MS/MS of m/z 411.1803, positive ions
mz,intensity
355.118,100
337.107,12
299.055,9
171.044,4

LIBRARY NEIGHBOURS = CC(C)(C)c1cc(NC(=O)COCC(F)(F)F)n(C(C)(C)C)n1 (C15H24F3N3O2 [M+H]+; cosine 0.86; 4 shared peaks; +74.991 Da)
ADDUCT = [M+H-H2O]+
NEUTRAL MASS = 428.1835
FORMULA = C24H28O7
GROUPS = phenol, alcohol, methoxy, benzene ring, prenyl
SMILES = COc1c(O)cc2oc3cc(O)c(CC=C(C)C)c(O)c3c(=O)c2c1CCC(C)(C)O
NAME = Garcinone d
MAIN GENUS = Garcinia
INSTRUMENT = Orbitrap ID-X
COLLISION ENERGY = NCE 30
